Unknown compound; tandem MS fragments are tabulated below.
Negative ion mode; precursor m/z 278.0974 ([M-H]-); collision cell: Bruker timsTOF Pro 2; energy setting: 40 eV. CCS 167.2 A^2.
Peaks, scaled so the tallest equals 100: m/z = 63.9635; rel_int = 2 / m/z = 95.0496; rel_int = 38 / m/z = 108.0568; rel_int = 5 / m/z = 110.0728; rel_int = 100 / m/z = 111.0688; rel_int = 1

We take [M-H]-, so the intact neutral weighs 278.0974 + 1.0073 = 279.1047 Da.
formula_candidates=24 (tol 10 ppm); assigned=C13H17N3O2S; error=+1.9 ppm; rdbe=7
Going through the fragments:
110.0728 C5H8N3-, loss of C8H8O2S
108.0568 C5H6N3-, loss of C8H10O2S
Annotation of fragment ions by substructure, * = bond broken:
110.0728 *Nc1cc(C)nn1C
108.0568 *Nc1cc(C)nn1C
Identified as Cc1cc(NS(=O)(=O)CCc2ccccc2)n(C)n1 (molecular formula C13H17N3O2S).
